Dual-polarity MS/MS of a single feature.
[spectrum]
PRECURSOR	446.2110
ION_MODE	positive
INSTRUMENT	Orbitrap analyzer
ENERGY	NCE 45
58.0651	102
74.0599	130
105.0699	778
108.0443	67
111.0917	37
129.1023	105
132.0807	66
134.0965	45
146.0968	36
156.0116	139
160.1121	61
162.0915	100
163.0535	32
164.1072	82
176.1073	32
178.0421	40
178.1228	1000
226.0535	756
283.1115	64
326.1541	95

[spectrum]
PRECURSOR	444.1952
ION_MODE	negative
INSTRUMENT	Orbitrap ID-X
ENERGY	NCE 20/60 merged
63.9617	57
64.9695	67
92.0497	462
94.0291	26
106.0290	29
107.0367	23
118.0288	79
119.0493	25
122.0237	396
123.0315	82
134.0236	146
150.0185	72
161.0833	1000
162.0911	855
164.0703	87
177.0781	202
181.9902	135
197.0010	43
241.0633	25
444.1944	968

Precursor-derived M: 445.2037 from 446.2110 as [M+H]+, 445.2025 from 444.1952 as [M-H]-.
1. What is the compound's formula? C23H31N3O4S
2. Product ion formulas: from the [M+H]+ precursor, 226.0535 C10H12NO3S+, 178.1228 C11H16NO+, 156.0116 C6H6NO2S+, 105.0699 C8H9+, 74.0599 C3H8NO+
3. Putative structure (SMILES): CC(C)C(=O)Nc1ccc(S(=O)(=O)NCCCN2CCOC(c3ccccc3)C2)cc1
